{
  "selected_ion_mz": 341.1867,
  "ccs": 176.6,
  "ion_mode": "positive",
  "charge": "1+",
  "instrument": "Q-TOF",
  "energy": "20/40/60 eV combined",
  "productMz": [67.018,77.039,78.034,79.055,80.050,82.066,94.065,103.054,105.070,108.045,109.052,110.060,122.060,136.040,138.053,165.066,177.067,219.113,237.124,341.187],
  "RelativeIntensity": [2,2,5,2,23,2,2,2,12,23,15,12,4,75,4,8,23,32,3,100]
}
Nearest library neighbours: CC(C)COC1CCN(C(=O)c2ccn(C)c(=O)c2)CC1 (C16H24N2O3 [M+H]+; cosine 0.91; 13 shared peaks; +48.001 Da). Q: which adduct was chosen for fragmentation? [M+H]+. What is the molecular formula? C20H24N2O3. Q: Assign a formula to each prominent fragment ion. 219.113 C12H15N2O2+; 177.067 C9H9N2O2+; 136.040 C7H6NO2+; 108.045 C6H6NO+; 80.050 C5H6N+. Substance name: 1-methyl-4-[4-(2-phenylethoxy)piperidine-1-carbonyl]-1,2-dihydropyridin-2-one. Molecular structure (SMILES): Cn1ccc(C(=O)N2CCC(OCCc3ccccc3)CC2)cc1=O.
